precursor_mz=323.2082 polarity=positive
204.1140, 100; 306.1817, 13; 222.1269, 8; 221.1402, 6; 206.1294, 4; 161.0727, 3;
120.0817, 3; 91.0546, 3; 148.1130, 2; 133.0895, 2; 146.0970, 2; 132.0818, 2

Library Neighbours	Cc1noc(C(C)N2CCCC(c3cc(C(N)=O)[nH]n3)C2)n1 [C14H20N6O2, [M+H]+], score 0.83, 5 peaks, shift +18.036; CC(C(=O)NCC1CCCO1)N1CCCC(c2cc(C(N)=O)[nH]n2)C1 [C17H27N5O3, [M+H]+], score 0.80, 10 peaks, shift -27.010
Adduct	[M+H]+
Formula	C16H26N4O3
Fragments	306.1817 C16H24N3O3+, 221.1402 C11H17N4O+, 206.1294 C11H16N3O+, 204.1140 C11H14N3O+
Groups	amide; tertiary amine; piperidine; pyrazole
Smiles	NC(=O)c1cc(C2CCCN(CCOCC3CCCO3)C2)n[nH]1
Instrument	Bruker timsTOF Pro 2
Collision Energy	40 eV
Ccs	179.6
